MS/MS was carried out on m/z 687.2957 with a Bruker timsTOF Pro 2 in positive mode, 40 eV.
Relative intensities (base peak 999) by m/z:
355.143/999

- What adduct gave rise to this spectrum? [2M+Na]+
- What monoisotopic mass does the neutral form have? 332.1525
- Molecular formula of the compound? C21H20N2O2
